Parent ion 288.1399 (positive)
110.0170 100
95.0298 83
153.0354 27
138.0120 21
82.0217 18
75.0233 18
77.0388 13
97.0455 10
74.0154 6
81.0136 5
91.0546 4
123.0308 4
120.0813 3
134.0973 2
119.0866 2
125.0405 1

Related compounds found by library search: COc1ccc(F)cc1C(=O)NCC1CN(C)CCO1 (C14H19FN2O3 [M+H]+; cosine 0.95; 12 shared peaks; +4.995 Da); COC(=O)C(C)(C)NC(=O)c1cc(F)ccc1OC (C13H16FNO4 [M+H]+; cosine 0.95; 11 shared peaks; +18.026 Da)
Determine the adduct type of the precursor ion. [M+H]+
Neutral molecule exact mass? 287.1322
Molecular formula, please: C17H18FNO2
Major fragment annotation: 153.0354 C8H6FO2+, 110.0170 C6H3FO+, 95.0298 C6H4F+
Which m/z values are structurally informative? 77.0388 = phenyl
What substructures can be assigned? amide; methoxy; benzene ring; aryl fluoride
Give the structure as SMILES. c1(C(=O)Nc2c(C)cc(C)cc2C)cc(F)ccc1OC
Which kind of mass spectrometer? Bruker timsTOF Pro 2
Energy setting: 60 eV
Collision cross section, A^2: 165.7
